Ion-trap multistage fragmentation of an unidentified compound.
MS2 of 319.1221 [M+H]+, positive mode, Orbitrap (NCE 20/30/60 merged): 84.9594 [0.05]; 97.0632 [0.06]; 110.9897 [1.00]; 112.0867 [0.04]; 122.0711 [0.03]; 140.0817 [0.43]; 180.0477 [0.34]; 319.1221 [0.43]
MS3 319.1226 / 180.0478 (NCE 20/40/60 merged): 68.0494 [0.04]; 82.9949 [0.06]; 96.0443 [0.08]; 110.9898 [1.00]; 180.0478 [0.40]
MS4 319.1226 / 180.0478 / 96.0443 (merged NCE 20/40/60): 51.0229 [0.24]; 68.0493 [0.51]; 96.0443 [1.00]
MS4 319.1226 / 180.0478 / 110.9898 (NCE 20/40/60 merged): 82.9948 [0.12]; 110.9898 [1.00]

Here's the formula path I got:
C15H19N4O2S+, minus C6H9N3O gives C9H10NOS+, minus C4H4S gives C5H6NO+
C15H19N4O2S+, minus C6H9N3O gives C9H10NOS+, minus C4H7N gives C5H3OS+
Suggest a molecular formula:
C15H18N4O2S
Connectivity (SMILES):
CN(C)c1cncc(OC2CCN(C(=O)c3cccs3)C2)n1
